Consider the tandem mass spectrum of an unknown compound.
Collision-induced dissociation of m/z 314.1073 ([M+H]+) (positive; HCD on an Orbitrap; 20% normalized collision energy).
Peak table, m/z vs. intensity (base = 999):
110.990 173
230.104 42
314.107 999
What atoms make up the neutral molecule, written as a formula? C15H15N5OS. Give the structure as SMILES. n1nc2ccccn2c1N1CCN(C(=O)c2cccs2)CC1. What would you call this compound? 1-(THIOPHENE-2-CARBONYL)-4-{[1,2,4]TRIAZOLO[4,3-A]PYRIDIN-3-YL}PIPERAZINE.
